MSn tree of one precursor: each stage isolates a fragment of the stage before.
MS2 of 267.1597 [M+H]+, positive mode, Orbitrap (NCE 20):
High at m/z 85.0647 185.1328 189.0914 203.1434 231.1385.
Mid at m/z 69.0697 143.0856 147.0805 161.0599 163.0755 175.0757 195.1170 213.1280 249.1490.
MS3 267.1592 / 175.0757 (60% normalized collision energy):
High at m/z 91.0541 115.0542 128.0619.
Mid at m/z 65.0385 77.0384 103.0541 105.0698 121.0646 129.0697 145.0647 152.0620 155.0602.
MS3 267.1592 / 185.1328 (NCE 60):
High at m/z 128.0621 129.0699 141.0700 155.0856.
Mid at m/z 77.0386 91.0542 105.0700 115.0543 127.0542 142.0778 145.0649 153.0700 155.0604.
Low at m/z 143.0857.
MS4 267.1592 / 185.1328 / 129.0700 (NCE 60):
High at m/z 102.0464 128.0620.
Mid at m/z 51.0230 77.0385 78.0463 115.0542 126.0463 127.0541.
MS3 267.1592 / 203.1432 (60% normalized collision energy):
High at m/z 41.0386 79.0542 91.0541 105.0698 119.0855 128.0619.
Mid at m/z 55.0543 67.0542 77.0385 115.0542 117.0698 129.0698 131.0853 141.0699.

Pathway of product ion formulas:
C15H23O4+, minus C4H12O2 gives C11H11O2+
C15H23O4+, minus CH6O4 gives C14H17+, minus C4H8 gives C10H9+
C15H23O4+, minus CH4O3 gives C14H19O+
Question: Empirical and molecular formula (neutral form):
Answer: C15H22O4
Question: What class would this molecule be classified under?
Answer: Prenol lipids / Terpene lactones
Question: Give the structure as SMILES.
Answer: C=C1C(=O)OC2CC(C)=C(C(C)CCCO)C(O)C12
Question: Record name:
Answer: britannilactone
Question: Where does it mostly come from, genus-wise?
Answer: Pentanema
